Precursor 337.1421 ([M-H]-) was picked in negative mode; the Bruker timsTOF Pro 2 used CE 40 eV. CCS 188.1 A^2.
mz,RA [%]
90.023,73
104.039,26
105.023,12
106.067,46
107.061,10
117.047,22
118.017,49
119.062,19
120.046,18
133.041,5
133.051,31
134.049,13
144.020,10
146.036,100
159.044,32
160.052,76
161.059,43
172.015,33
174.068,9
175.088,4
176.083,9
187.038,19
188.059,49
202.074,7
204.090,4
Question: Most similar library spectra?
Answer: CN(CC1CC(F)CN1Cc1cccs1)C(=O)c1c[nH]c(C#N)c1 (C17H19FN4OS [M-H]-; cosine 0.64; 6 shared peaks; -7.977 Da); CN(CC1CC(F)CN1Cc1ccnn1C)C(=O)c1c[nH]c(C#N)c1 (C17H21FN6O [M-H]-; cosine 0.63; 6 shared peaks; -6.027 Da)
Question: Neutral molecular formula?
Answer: C17H18N6O2
Question: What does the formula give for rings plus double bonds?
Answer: 12
Question: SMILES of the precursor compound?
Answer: Cc1ccc(NC(=O)CN(C)C(=O)c2cnc3c(c2)nnn3C)cc1
